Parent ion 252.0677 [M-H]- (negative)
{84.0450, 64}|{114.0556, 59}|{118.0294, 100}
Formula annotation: C12H12FNO4
Substructures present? carboxylic acid; amide; benzene ring; aryl fluoride
Structure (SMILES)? O=C(O)c1ccc(F)c(NC(=O)C2CCCO2)c1
Name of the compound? 4-fluoro-3-[(2S)-oxolane-2-amido]benzoic acid
Instrument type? Orbitrap ID-X
Energy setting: 60% (normalized)
